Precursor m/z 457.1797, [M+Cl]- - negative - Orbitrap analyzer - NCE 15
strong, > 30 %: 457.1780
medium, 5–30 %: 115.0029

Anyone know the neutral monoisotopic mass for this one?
422.2105
Neutral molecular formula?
C23H31FO6
Canonical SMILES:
CC(=O)OCC(=O)C1(O)CCC2C3CCC4=CC(=O)CCC4(C)C3(F)C(O)CC21C
Name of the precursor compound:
Fludrocortisone acetate
